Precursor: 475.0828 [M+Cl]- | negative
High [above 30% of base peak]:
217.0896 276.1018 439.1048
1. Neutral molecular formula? C23H21ClN2O5
2. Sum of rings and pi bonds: 14
3. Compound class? Harmala alkaloids
4. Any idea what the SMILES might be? COC(=O)c1ccc(C2c3[nH]c4ccccc4c3CC(C(=O)OC)N2C(=O)CCl)cc1
5. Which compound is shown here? RSL3
6. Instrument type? Orbitrap ID-X, MSn scans merged into one pseudo-MS2
7. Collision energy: merged NCE 15/20/40/60
